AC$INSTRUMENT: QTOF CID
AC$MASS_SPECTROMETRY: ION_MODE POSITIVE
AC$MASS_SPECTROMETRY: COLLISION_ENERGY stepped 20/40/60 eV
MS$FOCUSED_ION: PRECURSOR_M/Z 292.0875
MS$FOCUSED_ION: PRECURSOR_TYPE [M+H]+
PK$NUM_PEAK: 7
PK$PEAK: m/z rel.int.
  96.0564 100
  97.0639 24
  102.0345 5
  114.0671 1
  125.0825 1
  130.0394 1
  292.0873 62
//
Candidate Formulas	C10H20Cl2FNO3 (-0.7 ppm), C7H16F2N3O5P (+2.3 ppm), C12H13N5O2S (+4.2 ppm); 45 CHNOPSFCl formulas within 10 ppm
Formula	C12H13N5O2S
Fragments	102.0345 C7H4N+, 96.0564 C4H6N3+
Groups	nitrile, sulfonamide, benzene ring
Smiles	Cc1n[nH]c(CN(C)S(=O)(=O)c2cccc(C#N)c2)n1
